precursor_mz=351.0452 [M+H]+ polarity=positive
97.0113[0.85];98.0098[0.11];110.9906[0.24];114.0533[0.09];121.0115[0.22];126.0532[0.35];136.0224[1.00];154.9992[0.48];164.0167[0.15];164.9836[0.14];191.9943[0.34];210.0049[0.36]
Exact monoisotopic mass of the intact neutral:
350.0371
Provide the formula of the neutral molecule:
C13H13F3N2O2S2
What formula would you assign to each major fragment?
164.0167 C8H6NOS+; 126.0532 C4H7F3N+; 114.0533 C3H7F3N+
Assigned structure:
CN(CC(F)(F)F)C(=O)CSCc1cc(-c2cccs2)on1
Instrument:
Bruker timsTOF Pro 2
Collision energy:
40 eV
Collision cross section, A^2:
173.0
